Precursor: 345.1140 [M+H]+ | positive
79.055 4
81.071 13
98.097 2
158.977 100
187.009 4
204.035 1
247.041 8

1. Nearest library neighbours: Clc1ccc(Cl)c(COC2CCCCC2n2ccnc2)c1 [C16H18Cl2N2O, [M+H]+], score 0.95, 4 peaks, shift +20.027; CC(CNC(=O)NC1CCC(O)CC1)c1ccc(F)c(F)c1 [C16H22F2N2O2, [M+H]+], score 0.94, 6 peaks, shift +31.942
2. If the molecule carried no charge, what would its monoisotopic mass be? 344.1058
3. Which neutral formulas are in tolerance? C23H12N4 (+1.5 ppm), C16H22Cl2N2O2 (+2.6 ppm), C12H12N10O3 (-7.7 ppm), C17H17ClN4O2 (+7.9 ppm), C12H22F2N2O3S2 (+7.9 ppm); 93 CHNOPSFCl formulas within 10 ppm
4. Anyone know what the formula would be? C16H22Cl2N2O2
5. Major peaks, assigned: 247.041 C10H13Cl2N2O+; 187.009 C9H9Cl2+; 158.977 C7H5Cl2+; 81.071 C6H9+; 79.055 C6H7+
6. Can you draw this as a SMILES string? C1CC(O)CCC1NC(=O)NCC(C)c1c(Cl)cccc1Cl
7. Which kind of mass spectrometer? Bruker timsTOF Pro 2
8. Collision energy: 40 eV
9. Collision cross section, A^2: 177.0
